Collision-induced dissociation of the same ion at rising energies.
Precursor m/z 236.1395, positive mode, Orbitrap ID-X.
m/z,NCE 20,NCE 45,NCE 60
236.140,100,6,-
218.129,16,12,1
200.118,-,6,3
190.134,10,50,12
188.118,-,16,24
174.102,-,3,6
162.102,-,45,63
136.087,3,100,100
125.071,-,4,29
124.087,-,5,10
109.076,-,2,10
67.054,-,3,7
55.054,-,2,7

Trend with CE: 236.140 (C12H18N3O2+) dominant early, 136.087 (C7H10N3+) dominant late.
The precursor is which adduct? [M+H]+. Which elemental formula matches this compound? C12H17N3O2. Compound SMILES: C1CN(c2nc(C)cc(C)n2)CCC1C(=O)O.
